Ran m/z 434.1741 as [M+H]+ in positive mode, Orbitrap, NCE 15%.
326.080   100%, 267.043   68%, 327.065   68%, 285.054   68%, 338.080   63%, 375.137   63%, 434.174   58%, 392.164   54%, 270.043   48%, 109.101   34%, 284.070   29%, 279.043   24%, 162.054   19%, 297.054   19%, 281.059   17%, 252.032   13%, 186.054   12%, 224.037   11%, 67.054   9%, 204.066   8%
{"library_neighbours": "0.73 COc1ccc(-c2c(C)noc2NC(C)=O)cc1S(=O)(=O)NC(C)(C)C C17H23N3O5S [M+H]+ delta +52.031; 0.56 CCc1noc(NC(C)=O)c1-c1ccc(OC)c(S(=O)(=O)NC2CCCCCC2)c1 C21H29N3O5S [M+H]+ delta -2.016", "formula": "C21H27N3O5S", "rdbe": "10", "groups": "amide, methoxy, sulfonamide, benzene ring", "smiles": "COc1ccc(-c2c(C)noc2NC(C)=O)cc1S(=O)(=O)NCCC1=CCCCC1", "name": "N-[4-(3-{[2-(CYCLOHEX-1-EN-1-YL)ETHYL]SULFAMOYL}-4-METHOXYPHENYL)-3-METHYL-1,2-OXAZOL-5-YL]ACETAMIDE"}
